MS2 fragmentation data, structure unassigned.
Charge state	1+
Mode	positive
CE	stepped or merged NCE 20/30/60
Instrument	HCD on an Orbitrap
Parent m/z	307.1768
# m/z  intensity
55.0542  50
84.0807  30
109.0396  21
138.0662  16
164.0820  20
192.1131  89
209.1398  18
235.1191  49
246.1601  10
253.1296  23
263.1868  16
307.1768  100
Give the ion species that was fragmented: [M+H]+. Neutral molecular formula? C15H22N4O3. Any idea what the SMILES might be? Cc1cc(=O)[nH]c(N2CCCC(NC(=O)OCC3CC3)C2)n1.
